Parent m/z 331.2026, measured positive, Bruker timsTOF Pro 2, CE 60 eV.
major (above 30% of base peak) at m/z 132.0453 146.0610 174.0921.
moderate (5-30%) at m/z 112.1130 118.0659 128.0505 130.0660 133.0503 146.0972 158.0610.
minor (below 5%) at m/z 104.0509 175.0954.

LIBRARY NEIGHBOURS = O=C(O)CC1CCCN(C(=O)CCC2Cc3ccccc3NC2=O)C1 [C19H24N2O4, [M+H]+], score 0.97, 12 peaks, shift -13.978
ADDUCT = [M+H]+
FORMULA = C19H26N2O3
FRAGMENTS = 174.0921 C11H12NO+, 158.0610 C10H8NO+, 146.0972 C10H12N+, 146.0610 C9H8NO+, 132.0453 C8H6NO+, 130.0660 C9H8N+, 128.0505 C9H6N+, 112.1130 C7H14N+
RDBE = 8
SMILES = CC(C)(O)C1CCCN1C(=O)CCC1Cc2ccccc2NC1=O
NAME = 3-{3-[2-(2-hydroxypropan-2-yl)pyrrolidin-1-yl]-3-oxopropyl}-1,2,3,4-tetrahydroquinolin-2-one
